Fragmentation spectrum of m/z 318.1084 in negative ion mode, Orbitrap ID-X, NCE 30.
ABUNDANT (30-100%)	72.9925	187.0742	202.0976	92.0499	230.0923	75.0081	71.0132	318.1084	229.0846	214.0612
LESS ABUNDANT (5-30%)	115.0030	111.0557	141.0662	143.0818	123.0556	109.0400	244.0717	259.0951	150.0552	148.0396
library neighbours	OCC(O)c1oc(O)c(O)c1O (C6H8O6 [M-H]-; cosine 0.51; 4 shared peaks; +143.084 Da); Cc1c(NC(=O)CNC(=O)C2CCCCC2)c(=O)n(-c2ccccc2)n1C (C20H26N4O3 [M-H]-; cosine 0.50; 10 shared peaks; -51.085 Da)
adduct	[M-H]-
candidate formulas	C18H22ClNS (-1.5 ppm), C13H19F2N3O2S (-2.9 ppm), C15H17N3O5 (-3.6 ppm); 22 CHNOPSFCl formulas within 5 ppm
formula	C15H17N3O5
precursor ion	C15H16N3O5-
smiles	Cc1c(NC(=O)COCC(=O)O)c(=O)n(-c2ccccc2)n1C
